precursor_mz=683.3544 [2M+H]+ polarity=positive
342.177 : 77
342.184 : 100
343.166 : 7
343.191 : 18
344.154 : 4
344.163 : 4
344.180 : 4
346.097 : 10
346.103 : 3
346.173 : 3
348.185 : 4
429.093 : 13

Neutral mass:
341.1739
Formula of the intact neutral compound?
C19H23N3O3
Which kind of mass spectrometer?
Bruker timsTOF Pro 2
CE:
20 eV
Collision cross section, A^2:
215.6
